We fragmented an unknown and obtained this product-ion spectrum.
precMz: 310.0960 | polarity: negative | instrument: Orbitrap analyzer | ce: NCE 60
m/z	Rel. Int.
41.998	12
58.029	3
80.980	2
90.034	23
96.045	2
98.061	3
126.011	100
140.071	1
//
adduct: [M-H]-
neutral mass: 311.1037
precursor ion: C14H17ClN3O3-
formula: C14H18ClN3O3
rdbe: 7
smiles: NC(=O)C1(O)CCCN(CC(=O)Nc2ccccc2Cl)C1
